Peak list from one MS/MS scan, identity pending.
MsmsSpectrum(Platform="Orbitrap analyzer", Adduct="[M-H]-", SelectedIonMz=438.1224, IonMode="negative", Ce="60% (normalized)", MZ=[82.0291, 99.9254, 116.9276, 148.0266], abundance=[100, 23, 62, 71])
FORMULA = C23H22ClN3O4
GROUPS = amide, lactam, benzene ring, aryl chloride
SMILES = Cc1onc(-c2ccccc2Cl)c1C(=O)Nc1ccc2c(c1)OCC(C)(C)C(=O)N2C
